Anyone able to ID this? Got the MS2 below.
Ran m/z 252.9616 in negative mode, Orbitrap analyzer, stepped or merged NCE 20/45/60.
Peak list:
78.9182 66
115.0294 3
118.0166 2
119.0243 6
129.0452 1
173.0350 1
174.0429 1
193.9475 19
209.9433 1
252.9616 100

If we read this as [M-H]-, the neutral should be 252.9616 + 1.0073 = 253.9689 Da.
Elemental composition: C9H7BrN2O2, -0.8 ppm, RDBE 7.
Given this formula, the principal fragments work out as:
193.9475 C7H3BrN2-, loss of C2H3O2
115.0294 C7H3N2-, loss of C2H3BrO2
78.9182 Br-, loss of C9H6N2O2; bromide
Annotation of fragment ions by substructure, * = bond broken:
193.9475 *c1cc(Br)c2cn[nH]c2c1
115.0294 *c1cc(*)c2cn[nH]c2c1
Final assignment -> methyl 4-bromo-1H-indazole-6-carboxylate, C9H7BrN2O2, COC(=O)c1cc(Br)c2cn[nH]c2c1
